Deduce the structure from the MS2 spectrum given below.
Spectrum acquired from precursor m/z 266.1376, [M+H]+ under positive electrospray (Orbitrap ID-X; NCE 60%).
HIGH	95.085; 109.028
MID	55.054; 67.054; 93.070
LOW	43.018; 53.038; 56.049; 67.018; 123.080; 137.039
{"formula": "C14H19NO4", "smiles": "Cc1occc1C(=O)NC1CCCCCC1C(=O)O"}
